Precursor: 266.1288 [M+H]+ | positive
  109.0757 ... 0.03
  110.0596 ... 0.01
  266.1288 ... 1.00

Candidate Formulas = C16H15N3O (0.0 ppm), C8H17ClFN7 (-1.0 ppm), C8H19N5O3S (+2.5 ppm); 6 CHNOPSFCl formulas within 5 ppm
Formula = C16H15N3O
Smiles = c1cc(C)c(NC(=O)C(C)c2cccc(C#N)c2)cn1
Instrument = Orbitrap ID-X
Collision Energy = NCE 20
